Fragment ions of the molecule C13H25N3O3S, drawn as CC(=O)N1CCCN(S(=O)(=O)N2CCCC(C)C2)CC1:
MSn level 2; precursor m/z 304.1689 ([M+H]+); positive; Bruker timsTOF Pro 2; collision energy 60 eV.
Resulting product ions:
mz,intensity,formula
68.050,15,C4H6N+
70.065,45,C4H8N+
71.061,24,C3H7N2+
82.065,35,C5H8N+
83.086,12,C6H11+
84.081,22,C5H10N+
97.076,19,C5H9N2+
98.084,97,C5H10N2+
98.097,20,C6H12N+
99.092,71,C5H11N2+
100.112,100,C6H14N+
163.054,63,
CCS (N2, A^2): 166.0
